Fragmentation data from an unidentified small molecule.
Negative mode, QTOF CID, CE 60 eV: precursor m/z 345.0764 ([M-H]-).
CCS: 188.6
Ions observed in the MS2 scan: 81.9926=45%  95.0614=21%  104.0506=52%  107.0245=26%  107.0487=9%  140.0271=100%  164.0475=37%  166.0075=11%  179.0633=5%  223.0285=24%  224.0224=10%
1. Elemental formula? C16H15ClN4O3
2. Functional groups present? amide; nitrile; benzene ring; pyrimidine; aryl chloride
3. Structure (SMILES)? CCn1cc(C#N)c(=O)n(CC(=O)Nc2ccc(C)cc2Cl)c1=O
